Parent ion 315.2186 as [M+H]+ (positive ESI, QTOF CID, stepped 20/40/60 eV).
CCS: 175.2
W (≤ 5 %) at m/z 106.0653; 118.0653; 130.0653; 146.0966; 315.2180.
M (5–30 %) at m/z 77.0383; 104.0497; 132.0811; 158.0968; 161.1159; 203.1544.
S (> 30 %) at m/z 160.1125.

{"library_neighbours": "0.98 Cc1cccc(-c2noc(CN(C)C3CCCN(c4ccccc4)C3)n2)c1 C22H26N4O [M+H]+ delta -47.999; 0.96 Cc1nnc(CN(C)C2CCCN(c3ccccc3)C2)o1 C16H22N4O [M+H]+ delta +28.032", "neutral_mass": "314.2107", "candidate_formulas": "C18H26N4O (+2.1 ppm), C8H24F2N10O (+3.4 ppm), C12H28F2N4O3 (-5.2 ppm), C17H30O5 (+6.4 ppm); 13 CHNOPSFCl formulas within 10 ppm", "formula": "C18H26N4O", "fragments": "203.1544 C13H19N2+, 160.1125 C11H14N+, 158.0968 C11H12N+, 132.0811 C9H10N+, 104.0497 C7H6N+", "smiles": "CC(C)c1nnc(CN(C)C2CCCN(c3ccccc3)C2)o1"}
